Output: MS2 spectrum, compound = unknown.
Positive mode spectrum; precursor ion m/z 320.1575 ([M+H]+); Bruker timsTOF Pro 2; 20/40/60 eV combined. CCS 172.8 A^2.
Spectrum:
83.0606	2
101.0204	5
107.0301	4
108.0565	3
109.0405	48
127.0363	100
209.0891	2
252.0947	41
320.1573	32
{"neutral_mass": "319.1496", "precursor_ion": "C17H20F2N3O+", "fragments": "252.0947 C12H12F2N3O+, 127.0363 C7H5F2+, 109.0405 C5H5N2O+", "formula": "C17H19F2N3O", "rdbe": "9", "groups": "amide; benzene ring; pyrazole; aryl fluoride", "smiles": "Cn1cc(C(=O)N(Cc2cc(F)ccc2F)C2CCCC2)cn1", "name": "N-cyclopentyl-N-[(2,5-difluorophenyl)methyl]-1-methyl-1H-pyrazole-4-carboxamide"}
